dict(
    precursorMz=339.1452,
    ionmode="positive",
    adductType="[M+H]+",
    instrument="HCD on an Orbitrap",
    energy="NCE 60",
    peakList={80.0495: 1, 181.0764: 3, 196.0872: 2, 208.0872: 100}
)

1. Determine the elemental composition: C18H18N4O3
2. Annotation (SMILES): CCOC(=O)CNC(=O)Cn1c(-c2cccnc2)nc2ccccc21
